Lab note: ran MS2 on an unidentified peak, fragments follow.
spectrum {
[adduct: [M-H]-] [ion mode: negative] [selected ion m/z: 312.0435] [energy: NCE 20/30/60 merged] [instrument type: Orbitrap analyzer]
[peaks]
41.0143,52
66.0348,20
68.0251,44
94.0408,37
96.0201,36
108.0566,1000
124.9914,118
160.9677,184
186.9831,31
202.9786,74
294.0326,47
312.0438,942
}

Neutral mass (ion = [M-H]-): 312.0435 + 1.0073 = 313.0508 Da.
Formula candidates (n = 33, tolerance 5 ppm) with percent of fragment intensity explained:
C9H12N7O2PS -1.0 ppm, 100%
C9H16ClN3O5S +2.7 ppm, 100%
C8H16N3O6PS +3.3 ppm, 100%
C12H13Cl2N5O +3.4 ppm, 100%
C11H13ClN5O2P +4.0 ppm, 100%
Candidate C12H13Cl2N5O preferred (+3.4 ppm, RDBE 8); candidates such as C9H12N7O2PS achieve the same coverage only with more heteroatom kinds.
How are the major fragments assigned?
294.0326 C12H10Cl2N5-, loss of water (H2O)
202.9786 C7H5Cl2N2O-, loss of C5H7N3
160.9677 C5H3Cl2N2-, loss of C7H9N3O
124.9914 C5H2ClN2-, loss of C7H10ClN3O
108.0566 C5H6N3-, loss of C7H6Cl2N2O
94.0408 C4H4N3-, loss of C8H8Cl2N2O
68.0251 C2H2N3-, loss of C10H10Cl2N2O
Best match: 3,5-dichloro-N-{[(2R,5S)-5-(1H-1,2,4-triazol-5-yl)oxolan-2-yl]methyl}pyridin-2-amine (C12H13Cl2N5O), SMILES Clc1cnc(NCC2CCC(c3ncn[nH]3)O2)c(Cl)c1
